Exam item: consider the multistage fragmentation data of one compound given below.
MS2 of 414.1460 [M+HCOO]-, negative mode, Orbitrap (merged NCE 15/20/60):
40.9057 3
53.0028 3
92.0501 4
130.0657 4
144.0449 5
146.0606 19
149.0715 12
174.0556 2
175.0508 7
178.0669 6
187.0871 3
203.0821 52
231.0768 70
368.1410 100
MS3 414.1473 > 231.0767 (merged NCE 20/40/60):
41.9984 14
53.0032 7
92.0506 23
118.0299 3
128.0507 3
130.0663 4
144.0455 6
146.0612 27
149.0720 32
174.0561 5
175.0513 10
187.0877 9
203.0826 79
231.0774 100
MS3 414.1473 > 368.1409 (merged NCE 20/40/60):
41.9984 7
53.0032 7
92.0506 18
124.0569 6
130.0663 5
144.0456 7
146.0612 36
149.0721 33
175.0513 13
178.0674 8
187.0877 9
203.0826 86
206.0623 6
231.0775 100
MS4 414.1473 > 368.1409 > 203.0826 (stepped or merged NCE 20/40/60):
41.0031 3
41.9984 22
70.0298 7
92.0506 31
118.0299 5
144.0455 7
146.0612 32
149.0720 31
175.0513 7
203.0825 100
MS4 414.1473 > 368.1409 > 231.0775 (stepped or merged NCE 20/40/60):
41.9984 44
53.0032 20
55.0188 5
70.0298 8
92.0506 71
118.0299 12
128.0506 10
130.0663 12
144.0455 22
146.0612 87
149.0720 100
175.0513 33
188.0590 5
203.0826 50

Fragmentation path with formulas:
C21H21FN3O5- -(C9H10FNO2)-> C12H11N2O3-
C21H21FN3O5- -(CH2O2)-> C20H19FN3O3- -(C9H8FNO)-> C11H11N2O2-
C21H21FN3O5- -(CH2O2)-> C20H19FN3O3- -(C8H8FN)-> C12H11N2O3-
{"formula": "C20H20FN3O3", "smiles": "O=C(Nc1cccc(C(=O)NC)c1)C1CC(=O)N(c2ccc(F)c(C)c2)C1"}
